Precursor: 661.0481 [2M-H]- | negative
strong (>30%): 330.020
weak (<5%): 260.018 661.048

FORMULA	C9H12F3N3O3S2
PRECURSOR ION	C18H23F6N6O6S4-
INSTRUMENT	Bruker timsTOF Pro 2
COLLISION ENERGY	20 eV
CCS	219.7
